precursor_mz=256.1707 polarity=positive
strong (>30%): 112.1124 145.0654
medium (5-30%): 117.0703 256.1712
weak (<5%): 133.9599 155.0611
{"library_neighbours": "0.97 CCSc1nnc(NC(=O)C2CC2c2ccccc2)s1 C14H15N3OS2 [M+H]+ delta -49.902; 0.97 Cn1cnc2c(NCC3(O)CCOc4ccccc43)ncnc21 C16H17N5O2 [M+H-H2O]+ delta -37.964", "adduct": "[M+H-H2O]+", "formula": "C17H23NO2", "precursor_ion": "C17H22NO+", "smiles": "CC(C)(O)C1CCCN1C(=O)C1CC1c1ccccc1", "instrument": "Orbitrap ID-X", "collision_energy": "30% (normalized)"}
